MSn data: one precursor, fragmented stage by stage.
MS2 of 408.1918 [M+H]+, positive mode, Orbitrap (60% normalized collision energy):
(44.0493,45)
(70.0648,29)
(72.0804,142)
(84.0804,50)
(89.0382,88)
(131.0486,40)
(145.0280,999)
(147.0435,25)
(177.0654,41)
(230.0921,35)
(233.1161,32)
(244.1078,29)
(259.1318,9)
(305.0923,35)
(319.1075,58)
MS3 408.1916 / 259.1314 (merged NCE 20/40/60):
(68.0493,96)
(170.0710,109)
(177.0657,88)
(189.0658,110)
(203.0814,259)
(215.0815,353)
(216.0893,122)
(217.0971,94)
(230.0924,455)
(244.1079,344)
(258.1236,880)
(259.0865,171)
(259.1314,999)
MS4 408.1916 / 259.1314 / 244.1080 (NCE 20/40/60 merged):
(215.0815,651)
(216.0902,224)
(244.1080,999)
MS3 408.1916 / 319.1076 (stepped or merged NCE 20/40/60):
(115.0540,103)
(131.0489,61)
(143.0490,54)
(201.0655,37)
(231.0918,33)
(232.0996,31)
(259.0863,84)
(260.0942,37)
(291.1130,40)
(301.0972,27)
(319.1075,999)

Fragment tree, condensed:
C23H26N3O4+, minus C9H9O2 gives C14H17N3O2+, minus CH3 gives C13H14N3O2+
C23H26N3O4+, minus C4H11NO gives C19H15N2O3+
1. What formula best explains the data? C23H25N3O4
2. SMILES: CCN1CCN(c2ccc(C(=O)OC)cc2NC(=O)c2cc3ccccc3o2)CC1
